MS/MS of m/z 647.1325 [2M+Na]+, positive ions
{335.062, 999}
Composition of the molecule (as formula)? C14H11F3N2O3. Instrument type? Bruker timsTOF Pro 2. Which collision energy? 20/40/60 eV combined. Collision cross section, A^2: 230.2.
